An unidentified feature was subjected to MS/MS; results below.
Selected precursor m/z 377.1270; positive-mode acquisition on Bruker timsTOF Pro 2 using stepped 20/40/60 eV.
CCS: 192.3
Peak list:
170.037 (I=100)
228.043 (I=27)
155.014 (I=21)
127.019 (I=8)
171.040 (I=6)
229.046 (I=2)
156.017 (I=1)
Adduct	[M+H]+
Neutral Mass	376.1190
Precursor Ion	C19H22ClN2O4+
Fragments	228.043 C10H11ClNO3+, 170.037 C8H9ClNO+
Formula	C19H21ClN2O4
Rdbe	10
Groups	amide; methoxy; secondary amine; benzene ring; aryl chloride
Smiles	COc1cc(CNC2COc3ccccc3C2)cc(Cl)c1OCC(N)=O
